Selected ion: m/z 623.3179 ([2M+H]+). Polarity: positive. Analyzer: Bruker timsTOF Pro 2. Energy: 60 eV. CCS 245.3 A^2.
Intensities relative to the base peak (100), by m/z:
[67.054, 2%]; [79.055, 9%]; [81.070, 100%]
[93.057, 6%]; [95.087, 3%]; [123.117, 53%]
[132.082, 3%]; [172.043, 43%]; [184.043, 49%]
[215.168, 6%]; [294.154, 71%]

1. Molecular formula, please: C16H25NO3S
2. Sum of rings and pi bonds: 5
3. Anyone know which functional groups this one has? sulfone, alcohol, aniline nitrogen, benzene ring
4. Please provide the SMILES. CS(=O)(=O)c1ccc(NCCCC2CCCCC2O)cc1
